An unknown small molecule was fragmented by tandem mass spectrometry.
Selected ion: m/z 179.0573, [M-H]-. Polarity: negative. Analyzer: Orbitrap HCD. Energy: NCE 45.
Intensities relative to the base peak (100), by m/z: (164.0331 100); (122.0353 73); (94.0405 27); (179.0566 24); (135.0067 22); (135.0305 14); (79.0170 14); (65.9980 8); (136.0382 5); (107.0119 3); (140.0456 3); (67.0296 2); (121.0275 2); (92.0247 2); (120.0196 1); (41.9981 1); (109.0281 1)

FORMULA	C7H8N4O2
SMILES	Cn1c(=O)c2[nH]cnc2n(C)c1=O
NAME	theophylline
REPORTED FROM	Paullinia cupana, Ilex paraguariensis, among others
